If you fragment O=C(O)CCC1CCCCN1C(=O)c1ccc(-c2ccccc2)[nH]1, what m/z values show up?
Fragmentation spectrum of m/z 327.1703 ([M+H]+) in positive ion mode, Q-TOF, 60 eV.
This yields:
# Big peaks, 30-100%
115.0547
# Mid-size peaks, 5-30%
140.1073,142.0659,170.0606
# Small peaks, 0-5%
81.0700,95.0858,122.0969
CCS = 180.8
